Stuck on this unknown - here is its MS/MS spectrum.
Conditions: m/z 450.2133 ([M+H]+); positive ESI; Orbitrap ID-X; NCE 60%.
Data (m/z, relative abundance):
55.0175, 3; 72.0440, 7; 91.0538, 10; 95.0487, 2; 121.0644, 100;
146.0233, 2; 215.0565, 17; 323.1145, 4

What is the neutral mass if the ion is [M+H]+? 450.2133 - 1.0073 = 449.2060 Da.
71 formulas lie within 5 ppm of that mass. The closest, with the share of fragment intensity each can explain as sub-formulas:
C24H35NO3S2 +0.4 ppm, 100%
C24H27N5O4 -0.6 ppm, 100%
C15H29FN9O4P -0.9 ppm, 100%
C19H28ClN9O2 +1.3 ppm, 100%
Tie-break: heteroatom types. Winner C24H27N5O4 (-0.6 ppm, RDBE 14); runner-up C24H35NO3S2 needs more element kinds.
Fragment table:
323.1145 C17H15N4O3+, loss of C7H13NO
215.0565 C10H7N4O2+, loss of C14H21NO2
121.0644 C8H9O+, loss of C16H19N5O3
91.0538 C7H7+, loss of C17H21N5O4; benzyl/tropylium
72.0440 C3H6NO+, loss of C21H22N4O3
55.0175 C3H3O+, loss of C21H25N5O3
Annotated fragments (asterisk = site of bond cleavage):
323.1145 *n1c(=O)c2ccccc2n2c(=O)n(Cc3cccc(OC)c3)nc12
121.0644 *Cc1cccc(OC)c1
91.0538 *Cc1cccc(*)c1
55.0175 *CCC(*)=O
Hence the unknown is CCC(C)NC(=O)CCn1c(=O)c2ccccc2n2c(=O)n(Cc3cccc(OC)c3)nc12, corresponding to C24H27N5O4.
